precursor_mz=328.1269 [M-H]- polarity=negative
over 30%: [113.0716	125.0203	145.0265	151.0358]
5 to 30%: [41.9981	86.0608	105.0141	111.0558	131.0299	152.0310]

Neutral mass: 329.1351
State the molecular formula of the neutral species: C15H18F3N3O2
Detected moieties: amide; primary amine; benzene ring; aryl fluoride
SMILES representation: NC(CC(=O)NCC(=O)NC1CC1)Cc1cc(F)c(F)cc1F
Instrument: Orbitrap ID-X
Energy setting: NCE 60%
